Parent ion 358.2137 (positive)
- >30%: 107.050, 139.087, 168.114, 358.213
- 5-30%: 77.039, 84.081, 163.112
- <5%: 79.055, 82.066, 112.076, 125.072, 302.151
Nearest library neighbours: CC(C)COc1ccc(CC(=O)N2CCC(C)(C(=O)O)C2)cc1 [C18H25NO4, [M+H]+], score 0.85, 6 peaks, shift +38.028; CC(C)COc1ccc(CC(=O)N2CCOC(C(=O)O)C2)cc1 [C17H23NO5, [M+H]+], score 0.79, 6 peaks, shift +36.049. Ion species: [M+H]+. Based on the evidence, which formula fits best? C20H27N3O3. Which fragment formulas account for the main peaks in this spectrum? 168.114 C8H14N3O+; 163.112 C11H15O+; 139.087 C7H11N2O+; 107.050 C7H7O+; 84.081 C5H10N+; 82.066 C5H8N+; 77.039 C6H5+. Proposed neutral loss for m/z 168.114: C12H14O2. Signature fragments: 107.050 = hydroxybenzyl, 84.081 = tetrahydropyridinium (piperidine type), 77.039 = phenyl. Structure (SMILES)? C1CC(c2nc(C)no2)CN(C(=O)Cc2ccc(OCC(C)C)cc2)C1. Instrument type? Bruker timsTOF Pro 2. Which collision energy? stepped 20/40/60 eV. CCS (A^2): 189.6.
